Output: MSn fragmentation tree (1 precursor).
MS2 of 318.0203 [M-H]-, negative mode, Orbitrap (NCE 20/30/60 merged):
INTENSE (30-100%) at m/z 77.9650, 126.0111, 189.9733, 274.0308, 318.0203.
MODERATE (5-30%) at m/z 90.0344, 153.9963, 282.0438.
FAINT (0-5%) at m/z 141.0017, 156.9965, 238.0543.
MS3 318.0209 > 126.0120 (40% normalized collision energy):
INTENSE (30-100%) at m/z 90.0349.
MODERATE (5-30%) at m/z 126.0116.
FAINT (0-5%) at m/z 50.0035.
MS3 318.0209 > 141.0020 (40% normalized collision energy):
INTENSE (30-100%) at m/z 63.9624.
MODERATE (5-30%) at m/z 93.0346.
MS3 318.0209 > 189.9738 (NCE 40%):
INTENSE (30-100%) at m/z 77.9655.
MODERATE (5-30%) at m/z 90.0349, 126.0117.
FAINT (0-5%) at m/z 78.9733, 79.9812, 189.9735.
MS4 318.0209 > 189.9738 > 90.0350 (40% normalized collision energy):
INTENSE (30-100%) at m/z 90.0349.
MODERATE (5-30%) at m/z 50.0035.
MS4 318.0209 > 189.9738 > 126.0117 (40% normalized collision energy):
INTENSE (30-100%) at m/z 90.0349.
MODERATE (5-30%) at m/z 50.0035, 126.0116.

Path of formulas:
C12H13ClNO5S- -(C6H8ClNO3)-> C6H5O2S-
C12H13ClNO5S- -(C6H8O3)-> C6H5ClNO2S- -(ClHO2S)-> C6H4N-
{"formula": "C12H14ClNO5S", "smiles": "O=C(O)C1(O)CCCN(S(=O)(=O)c2ccccc2Cl)C1"}
